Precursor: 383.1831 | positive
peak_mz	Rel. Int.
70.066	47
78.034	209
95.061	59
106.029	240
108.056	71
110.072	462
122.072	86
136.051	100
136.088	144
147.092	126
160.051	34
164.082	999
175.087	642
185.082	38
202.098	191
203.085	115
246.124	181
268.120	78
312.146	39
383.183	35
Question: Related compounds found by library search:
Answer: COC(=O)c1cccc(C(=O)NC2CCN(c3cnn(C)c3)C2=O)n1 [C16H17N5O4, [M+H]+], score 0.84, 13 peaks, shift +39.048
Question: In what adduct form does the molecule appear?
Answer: [M+H]+
Question: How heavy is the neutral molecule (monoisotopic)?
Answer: 382.1753
Question: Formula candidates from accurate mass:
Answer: C19H22N6O3 (+1.3 ppm), C15H26F3N4O2P (+3.3 ppm), C14H28F2N6S2 (-7.0 ppm), C12H27N6O6P (+7.5 ppm); 84 CHNOPSFCl formulas within 10 ppm
Question: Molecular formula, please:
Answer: C19H22N6O3
Question: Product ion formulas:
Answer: 246.124 C13H16N3O2+; 202.098 C11H12N3O+; 175.087 C10H11N2O+; 164.082 C8H10N3O+; 136.088 C7H10N3+; 110.072 C5H8N3+; 106.029 C6H4NO+; 78.034 C5H4N+
Question: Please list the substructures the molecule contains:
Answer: amide, lactam, pyridine, pyrrolidine, pyrazole
Question: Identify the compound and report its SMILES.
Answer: Cn1cc(N2CCC(NC(=O)c3cccc(C(=O)N4CCCC4)n3)C2=O)cn1
Question: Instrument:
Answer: Bruker timsTOF Pro 2
Question: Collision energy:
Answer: 40 eV
Question: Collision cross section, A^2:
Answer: 199.6
